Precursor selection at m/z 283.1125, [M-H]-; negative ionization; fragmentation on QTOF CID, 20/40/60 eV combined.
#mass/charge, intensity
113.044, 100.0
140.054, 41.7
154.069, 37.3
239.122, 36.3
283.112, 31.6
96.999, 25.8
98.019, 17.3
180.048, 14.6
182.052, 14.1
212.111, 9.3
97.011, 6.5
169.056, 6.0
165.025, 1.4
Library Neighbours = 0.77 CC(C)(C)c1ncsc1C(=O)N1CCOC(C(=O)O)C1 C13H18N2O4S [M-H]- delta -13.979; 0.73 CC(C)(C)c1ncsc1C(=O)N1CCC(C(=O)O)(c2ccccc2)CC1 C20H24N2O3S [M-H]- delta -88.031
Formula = C13H20N2O3S
Fragments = 239.122 C12H19N2OS-, 182.052 C8H10N2OS-, 180.048 C9H10NOS-, 169.056 C8H11NOS-, 140.054 C7H10NS-
Neutral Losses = CO2 (carbon dioxide) to 239.122
Smiles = CCCN(CC(=O)O)C(=O)c1scnc1C(C)(C)C
